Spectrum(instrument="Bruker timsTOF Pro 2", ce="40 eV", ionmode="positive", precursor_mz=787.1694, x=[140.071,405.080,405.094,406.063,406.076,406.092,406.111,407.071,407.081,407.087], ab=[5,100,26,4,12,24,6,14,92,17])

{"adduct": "[2M+Na]+", "formula": "C17H23BrN2O3", "fragments": "140.071 C7H10NO2+", "smiles": "CN(Cc1ccc(Br)o1)C(=O)C1CC(=O)N(C2CCCCC2)C1"}
